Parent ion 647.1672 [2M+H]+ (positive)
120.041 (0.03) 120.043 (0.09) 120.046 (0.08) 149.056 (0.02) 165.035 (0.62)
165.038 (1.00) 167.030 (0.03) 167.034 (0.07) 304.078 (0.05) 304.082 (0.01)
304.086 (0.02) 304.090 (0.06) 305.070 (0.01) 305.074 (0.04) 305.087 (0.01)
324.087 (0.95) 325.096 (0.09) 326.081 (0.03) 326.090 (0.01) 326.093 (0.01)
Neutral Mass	323.0792
Formula	C16H15F2NO2S
Fragments	324.087 C16H16F2NO2S+; 120.043 C7H6NO+
Groups	amide; benzene ring; thiophene
Smiles	O=C(Nc1ccccc1OC(F)F)c1cc2c(s1)CCCC2
Instrument	Bruker timsTOF Pro 2
Collision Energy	20/40/60 eV combined
Ccs	246.1
